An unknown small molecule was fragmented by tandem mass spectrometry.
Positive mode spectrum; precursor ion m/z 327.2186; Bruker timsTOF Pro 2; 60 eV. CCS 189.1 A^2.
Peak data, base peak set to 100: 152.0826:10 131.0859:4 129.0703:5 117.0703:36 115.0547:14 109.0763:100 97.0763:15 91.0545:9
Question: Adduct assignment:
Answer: [M+H]+
Question: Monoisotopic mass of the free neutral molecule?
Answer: 326.2107
Question: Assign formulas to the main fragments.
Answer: 117.0703 C9H9+, 109.0763 C6H9N2+, 97.0763 C5H9N2+
Question: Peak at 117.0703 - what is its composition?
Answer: C9H9+
Question: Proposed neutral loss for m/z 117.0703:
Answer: C10H18N4O
Question: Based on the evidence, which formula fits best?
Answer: C19H26N4O
Question: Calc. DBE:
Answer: 9
Question: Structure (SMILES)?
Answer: Cc1c(CNC(=O)NC2CCC(C)(C)c3ccccc32)cnn1C
